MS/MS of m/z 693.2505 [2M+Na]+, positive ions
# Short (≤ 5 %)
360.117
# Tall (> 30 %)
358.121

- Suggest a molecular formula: C16H21N3O3S
- Instrument: Bruker timsTOF Pro 2
- CE: 60 eV
- Collision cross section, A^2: 247.1
